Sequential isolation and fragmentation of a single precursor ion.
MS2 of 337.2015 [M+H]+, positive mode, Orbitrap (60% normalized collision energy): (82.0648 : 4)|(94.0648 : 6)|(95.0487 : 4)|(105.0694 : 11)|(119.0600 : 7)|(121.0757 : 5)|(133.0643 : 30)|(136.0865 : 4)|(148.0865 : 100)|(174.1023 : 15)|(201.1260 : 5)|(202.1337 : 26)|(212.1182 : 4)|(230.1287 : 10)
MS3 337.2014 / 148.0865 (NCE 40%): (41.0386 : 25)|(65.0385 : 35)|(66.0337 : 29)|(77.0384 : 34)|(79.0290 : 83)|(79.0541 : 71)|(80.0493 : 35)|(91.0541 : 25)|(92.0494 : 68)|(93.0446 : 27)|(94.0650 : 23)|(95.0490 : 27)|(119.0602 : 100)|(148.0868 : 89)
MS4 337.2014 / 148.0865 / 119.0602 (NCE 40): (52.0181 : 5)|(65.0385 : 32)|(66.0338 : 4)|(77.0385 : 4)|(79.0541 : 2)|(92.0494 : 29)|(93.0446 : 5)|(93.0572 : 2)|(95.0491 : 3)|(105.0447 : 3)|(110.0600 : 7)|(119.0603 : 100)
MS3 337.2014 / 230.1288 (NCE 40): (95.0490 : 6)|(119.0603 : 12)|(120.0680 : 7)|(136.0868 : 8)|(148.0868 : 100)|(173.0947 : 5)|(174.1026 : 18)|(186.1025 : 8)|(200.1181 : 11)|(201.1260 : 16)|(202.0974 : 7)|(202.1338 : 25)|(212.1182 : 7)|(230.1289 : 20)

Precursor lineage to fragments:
C20H25N4O+, minus C12H15NO gives C8H10N3+, minus CH3N gives C7H7N2+
C20H25N4O+, minus C7H9N gives C13H16N3O+
formula: C20H24N4O
smiles: Cc1cccc(NC(=O)C2CCN(c3ccc(C4CC4)nn3)CC2)c1
